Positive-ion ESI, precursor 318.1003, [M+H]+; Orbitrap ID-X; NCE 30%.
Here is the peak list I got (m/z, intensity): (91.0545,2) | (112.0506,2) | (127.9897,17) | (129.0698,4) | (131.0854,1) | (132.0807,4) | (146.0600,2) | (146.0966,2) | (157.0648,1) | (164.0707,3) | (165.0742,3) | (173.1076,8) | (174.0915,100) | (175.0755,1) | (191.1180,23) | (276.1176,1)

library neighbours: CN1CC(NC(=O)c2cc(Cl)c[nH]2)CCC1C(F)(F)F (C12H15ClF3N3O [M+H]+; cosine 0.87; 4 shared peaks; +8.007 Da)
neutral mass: 317.0931
candidate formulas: C16H16ClN3O2 (-0.3 ppm), C14H12FN5O3 (+1.9 ppm), C9H16ClN9S (-2.4 ppm); 23 CHNOPSFCl formulas within 5 ppm
formula: C16H16ClN3O2
smiles: N(C(=O)c1cc(Cl)c[nH]1)C1CCC(=O)NC1c1ccccc1
